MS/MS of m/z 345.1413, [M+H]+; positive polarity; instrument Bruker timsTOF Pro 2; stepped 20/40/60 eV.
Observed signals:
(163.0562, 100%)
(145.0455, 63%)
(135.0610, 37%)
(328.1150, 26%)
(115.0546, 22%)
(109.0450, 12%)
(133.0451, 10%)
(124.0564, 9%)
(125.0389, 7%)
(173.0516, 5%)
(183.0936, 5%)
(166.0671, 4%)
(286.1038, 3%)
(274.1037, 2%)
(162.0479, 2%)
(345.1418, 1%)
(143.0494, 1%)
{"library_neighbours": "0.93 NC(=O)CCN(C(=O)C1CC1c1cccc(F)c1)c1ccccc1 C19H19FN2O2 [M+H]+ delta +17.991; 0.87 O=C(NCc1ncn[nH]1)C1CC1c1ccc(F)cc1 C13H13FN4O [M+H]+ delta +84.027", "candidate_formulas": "C19H18F2N2O2 (+1.1 ppm), C9H16F4N8O2 (+2.3 ppm), C11H22F2N4O4S (+3.0 ppm); 70 CHNOPSFCl formulas within 10 ppm", "formula": "C19H18F2N2O2", "fragments": "328.1150 C19H16F2NO2+; 135.0610 C9H8F+; 115.0546 C9H7+", "diagnostic_ions": "109.0450 = fluorobenzyl", "groups": "amide; benzene ring; aryl fluoride", "smiles": "NC(=O)CCN(C(=O)C1CC1c1ccc(F)cc1)c1ccc(F)cc1"}
